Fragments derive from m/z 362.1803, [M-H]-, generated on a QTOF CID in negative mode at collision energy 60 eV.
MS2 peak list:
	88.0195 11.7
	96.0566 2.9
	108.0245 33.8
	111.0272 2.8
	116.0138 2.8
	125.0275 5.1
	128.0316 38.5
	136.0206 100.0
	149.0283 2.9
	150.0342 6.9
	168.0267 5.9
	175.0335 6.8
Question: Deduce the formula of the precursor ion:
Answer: C18H22F2N5O-
Question: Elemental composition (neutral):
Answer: C18H23F2N5O
Question: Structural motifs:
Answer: amide, tertiary amine, benzene ring, piperidine, aryl fluoride
Question: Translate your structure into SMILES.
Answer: CC(C)n1cnnc1C1CCCN(CC(=O)Nc2cc(F)ccc2F)C1
